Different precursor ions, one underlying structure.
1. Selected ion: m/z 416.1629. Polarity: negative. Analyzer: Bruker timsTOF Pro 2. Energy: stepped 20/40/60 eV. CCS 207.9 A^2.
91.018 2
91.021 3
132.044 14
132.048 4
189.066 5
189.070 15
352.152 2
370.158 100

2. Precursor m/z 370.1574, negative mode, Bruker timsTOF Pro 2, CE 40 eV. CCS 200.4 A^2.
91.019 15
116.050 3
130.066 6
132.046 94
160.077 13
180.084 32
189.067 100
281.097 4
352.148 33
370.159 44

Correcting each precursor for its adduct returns 371.1647 from 416.1629 as [M+HCOO]-; 371.1647 from 370.1574 as [M-H]-.
Formula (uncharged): C20H22FN3O3. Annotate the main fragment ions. from the [M-H]- precursor, 352.148 C20H19FN3O2-; 189.067 C10H9N2O2-; 180.084 C10H11FNO-; 160.077 C10H10NO-; 132.046 C8H6NO-. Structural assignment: CNC(=O)c1ccc(C)c(NC(=O)c2ccc(N3CCOCC3)c(F)c2)c1.
